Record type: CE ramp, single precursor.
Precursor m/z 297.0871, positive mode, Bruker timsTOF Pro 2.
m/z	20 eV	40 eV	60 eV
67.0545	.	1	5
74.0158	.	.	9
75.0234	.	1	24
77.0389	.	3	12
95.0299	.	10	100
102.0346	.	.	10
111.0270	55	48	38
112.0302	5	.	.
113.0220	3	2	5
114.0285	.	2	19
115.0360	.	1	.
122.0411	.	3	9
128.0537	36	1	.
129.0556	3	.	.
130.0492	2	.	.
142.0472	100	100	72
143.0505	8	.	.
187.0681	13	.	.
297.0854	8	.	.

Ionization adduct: [M+H]+. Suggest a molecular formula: C14H14F2N2OS. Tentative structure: O=C(CNc1cc(F)ccc1F)NCCc1cccs1.
